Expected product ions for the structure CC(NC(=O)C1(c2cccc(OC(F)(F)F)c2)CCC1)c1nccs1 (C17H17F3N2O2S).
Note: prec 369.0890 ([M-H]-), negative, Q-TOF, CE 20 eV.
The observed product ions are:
369.0900 77
215.0693 100
84.9912 26
Ion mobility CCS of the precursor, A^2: 181.2
